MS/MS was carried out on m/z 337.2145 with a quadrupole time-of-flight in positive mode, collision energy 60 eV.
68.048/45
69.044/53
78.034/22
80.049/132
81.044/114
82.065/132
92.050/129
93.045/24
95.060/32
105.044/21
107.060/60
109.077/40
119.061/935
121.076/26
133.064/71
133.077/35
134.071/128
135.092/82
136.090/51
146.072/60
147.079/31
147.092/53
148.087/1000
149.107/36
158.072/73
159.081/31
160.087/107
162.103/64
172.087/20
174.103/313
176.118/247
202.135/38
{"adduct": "[M+H]+", "neutral_mass": "336.2062", "formula": "C19H24N6", "fragments": "176.118 C10H14N3+; 174.103 C10H12N3+; 148.087 C8H10N3+; 134.071 C7H8N3+; 119.061 C7H7N2+; 82.065 C5H8N+; 81.044 C4H5N2+; 80.049 C5H6N+", "groups": "pyrimidine", "smiles": "c1cc(N2CCCN(c3ccnc(C4CC4)n3)CC2)nc(C2CC2)n1"}
